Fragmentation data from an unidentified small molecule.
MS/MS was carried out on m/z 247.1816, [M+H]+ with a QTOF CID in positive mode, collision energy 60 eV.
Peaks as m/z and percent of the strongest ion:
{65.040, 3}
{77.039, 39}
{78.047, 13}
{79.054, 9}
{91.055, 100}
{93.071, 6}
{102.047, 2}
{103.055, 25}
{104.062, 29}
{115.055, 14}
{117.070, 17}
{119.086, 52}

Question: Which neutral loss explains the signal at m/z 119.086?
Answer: C6H12N2O
Question: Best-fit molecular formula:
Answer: C15H22N2O
Question: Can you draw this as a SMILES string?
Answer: Cc1ccc(CNC2CCCCNC2=O)c(C)c1
